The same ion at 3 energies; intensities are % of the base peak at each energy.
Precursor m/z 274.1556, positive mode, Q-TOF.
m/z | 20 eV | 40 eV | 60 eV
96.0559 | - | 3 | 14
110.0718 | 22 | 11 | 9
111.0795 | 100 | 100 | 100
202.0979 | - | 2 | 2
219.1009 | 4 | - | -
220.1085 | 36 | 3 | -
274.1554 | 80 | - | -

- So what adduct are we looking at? [M+H]+
- Fragmentation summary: 220.1085 C11H14N3O2+; 111.0795 C7H11O+; 110.0718 C5H8N3+; 96.0559 C4H6N3+
- Molecular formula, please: C15H19N3O2
- Suggested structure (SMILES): Cc1nnc(COc2ccc(OCC3CC3)cc2)n1C
